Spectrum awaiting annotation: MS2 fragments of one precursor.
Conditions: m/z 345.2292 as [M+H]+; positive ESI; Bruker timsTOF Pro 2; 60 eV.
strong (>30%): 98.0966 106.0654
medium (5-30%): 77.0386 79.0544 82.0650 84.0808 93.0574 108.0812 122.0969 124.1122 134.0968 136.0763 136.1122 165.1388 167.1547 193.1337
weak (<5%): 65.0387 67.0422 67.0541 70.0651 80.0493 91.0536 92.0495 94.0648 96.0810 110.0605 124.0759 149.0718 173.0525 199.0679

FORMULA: C19H28N4O2
GROUPS: methoxy, tertiary amine, urea, pyridine, piperidine, pyrrolidine
SMILES: COc1nc(C)ccc1CNC(=O)N1CC2CN3CCCCC3C2C1
